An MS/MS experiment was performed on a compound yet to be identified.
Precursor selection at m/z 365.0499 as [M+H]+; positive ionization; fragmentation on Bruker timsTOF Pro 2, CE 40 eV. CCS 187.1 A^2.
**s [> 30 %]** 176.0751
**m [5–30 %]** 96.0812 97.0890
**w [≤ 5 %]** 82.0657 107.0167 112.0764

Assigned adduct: [M+H]+. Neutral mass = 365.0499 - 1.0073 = 364.0426 Da.
Of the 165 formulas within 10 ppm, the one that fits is C14H18Cl2N2O3S (+3.0 ppm, RDBE 6).
Top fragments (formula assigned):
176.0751 C7H14NO2S+, loss of C7H5Cl2NO
97.0890 C6H11N+, loss of C8H8Cl2NO3S
96.0812 C6H10N+, loss of C8H9Cl2NO3S
What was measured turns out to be CS(=O)(=O)CCN1CCCC1C(=O)Nc1cc(Cl)cc(Cl)c1, i.e. C14H18Cl2N2O3S.
